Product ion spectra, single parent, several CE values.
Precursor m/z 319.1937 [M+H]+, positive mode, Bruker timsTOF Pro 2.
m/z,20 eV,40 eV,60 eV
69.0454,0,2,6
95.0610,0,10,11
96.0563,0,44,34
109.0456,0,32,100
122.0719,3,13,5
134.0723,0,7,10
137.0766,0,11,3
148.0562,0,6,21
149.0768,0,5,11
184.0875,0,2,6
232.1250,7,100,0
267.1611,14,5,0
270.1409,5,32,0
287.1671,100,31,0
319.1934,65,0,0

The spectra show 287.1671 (C16H20FN4+) as the strongest signal at low energy, with 109.0456 (C7H6F+) taking its place at high energy.
FORMULA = C17H23FN4O
SMILES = COCc1nc2n(n1)CC(NCC(C)c1ccc(F)cc1)CC2
